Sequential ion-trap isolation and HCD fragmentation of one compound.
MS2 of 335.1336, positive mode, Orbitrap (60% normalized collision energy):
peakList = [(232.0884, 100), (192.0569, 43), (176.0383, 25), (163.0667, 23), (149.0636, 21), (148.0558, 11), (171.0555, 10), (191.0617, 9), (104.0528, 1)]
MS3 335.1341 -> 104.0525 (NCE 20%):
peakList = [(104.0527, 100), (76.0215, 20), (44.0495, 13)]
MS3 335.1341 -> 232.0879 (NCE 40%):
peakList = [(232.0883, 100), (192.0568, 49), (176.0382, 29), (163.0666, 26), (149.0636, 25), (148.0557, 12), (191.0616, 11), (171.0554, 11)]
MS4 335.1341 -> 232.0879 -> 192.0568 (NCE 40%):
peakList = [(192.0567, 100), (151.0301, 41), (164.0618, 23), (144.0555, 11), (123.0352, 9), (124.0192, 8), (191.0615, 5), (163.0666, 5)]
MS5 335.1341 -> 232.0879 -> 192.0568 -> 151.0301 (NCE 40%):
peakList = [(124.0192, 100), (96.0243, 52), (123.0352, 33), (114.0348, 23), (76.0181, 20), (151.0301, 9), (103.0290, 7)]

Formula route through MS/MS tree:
C16H20FN4OS+ -(C12H10FN3O)-> C4H10NS+
C16H20FN4OS+ -(C4H9NS)-> C12H11FN3O+
{"adduct": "[M+H]+", "formula": "C16H19FN4OS", "smiles": "C(=O)(Nc1ccc(-n2nc(C)cc2C)c(F)c1)N1CCSCC1"}
